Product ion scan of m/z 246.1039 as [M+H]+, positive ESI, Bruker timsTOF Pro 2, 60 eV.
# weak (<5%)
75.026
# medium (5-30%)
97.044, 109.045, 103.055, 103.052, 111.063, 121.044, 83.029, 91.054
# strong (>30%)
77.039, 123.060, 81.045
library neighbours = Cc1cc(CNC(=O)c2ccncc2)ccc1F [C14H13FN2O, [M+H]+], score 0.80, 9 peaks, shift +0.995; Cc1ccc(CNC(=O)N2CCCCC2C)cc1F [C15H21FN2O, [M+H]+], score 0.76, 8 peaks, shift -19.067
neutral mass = 245.0964
formula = C13H12FN3O
rdbe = 9
smiles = Cc1cc(CNC(=O)c2cnccn2)ccc1F
